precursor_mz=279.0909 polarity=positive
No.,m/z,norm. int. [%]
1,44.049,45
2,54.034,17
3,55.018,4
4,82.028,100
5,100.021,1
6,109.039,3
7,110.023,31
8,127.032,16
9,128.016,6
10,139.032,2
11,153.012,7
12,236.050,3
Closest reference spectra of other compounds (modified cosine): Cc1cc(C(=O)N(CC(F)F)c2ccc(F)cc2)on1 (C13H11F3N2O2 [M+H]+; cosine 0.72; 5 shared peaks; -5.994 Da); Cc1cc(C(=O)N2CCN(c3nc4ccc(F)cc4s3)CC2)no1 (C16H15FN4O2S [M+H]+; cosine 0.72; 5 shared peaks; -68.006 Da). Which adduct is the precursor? [M+H]+. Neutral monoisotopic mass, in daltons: 278.0837. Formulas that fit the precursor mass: C12H14N4O2S (-0.4 ppm), C10H16FN2O4P (+1.6 ppm), C6H17Cl2FN6O (+4.1 ppm), C7H14F4N4OS (+4.2 ppm), C9H15FN4O3S (-4.6 ppm); 19 CHNOPSFCl formulas within 5 ppm. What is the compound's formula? C12H14N4O2S. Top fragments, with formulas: 127.032 C5H7N2S+, 110.023 C5H4NO2+, 82.028 C4H4NO+, 54.034 C3H4N+, 44.049 C2H6N+. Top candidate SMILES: Cc1cc(C(=O)Nc2nc3c(s2)CN(C)CC3)on1. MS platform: Orbitrap ID-X. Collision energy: NCE 60%.
